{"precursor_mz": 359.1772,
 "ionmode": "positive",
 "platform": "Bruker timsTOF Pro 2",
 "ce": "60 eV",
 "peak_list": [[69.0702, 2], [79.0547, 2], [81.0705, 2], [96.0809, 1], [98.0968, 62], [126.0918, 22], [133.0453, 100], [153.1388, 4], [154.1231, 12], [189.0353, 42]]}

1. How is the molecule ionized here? [M+H]+
2. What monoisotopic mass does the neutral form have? 358.1693
3. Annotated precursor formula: C20H24FN2O3+
4. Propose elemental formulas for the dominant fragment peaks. 189.0353 C11H6FO2+; 133.0453 C9H6F+; 98.0968 C6H12N+
5. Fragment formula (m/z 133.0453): C9H6F+
6. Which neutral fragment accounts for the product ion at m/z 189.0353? C9H18N2O
7. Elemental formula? C20H23FN2O3
8. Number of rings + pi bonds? 10
9. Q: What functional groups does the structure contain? amide; lactam; benzene ring; furan; aryl fluoride
10. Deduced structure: O=C(NCCCN1CCCCCC1=O)c1ccc(-c2ccc(F)cc2)o1
11. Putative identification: 5-(4-fluorophenyl)-N-[3-(2-oxoazepan-1-yl)propyl]furan-2-carboxamide
